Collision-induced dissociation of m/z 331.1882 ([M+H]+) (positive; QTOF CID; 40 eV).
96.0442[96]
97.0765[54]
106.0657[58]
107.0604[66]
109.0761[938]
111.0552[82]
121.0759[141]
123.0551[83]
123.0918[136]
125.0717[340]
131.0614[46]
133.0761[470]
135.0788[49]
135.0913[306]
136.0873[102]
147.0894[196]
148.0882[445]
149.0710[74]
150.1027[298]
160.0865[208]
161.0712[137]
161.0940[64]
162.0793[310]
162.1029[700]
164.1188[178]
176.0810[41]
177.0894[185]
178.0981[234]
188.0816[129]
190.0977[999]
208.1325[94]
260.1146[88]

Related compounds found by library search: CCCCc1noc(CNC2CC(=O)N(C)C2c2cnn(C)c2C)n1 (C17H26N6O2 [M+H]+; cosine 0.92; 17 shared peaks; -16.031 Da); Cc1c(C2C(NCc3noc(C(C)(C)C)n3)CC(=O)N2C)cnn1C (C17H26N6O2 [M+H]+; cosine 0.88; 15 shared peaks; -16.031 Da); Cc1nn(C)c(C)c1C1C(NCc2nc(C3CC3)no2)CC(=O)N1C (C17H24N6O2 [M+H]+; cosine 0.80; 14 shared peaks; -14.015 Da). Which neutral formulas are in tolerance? C16H22N6O2 (+1.5 ppm), C21H27FS (-2.5 ppm), C24H23F (+7.7 ppm), C13H26N6O2S (-8.7 ppm), C14H21F3N6 (+8.9 ppm); 36 CHNOPSFCl formulas within 10 ppm. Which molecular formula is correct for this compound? C16H22N6O2. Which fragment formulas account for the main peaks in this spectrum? 190.0977 C10H12N3O+; 162.1029 C9H12N3+; 150.1027 C8H12N3+; 148.0882 C8H10N3+; 135.0913 C8H11N2+; 133.0761 C8H9N2+; 125.0717 C6H9N2O+; 109.0761 C6H9N2+. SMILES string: Cc1c(C2C(NCc3nc(C4CC4)no3)CC(=O)N2C)cnn1C.
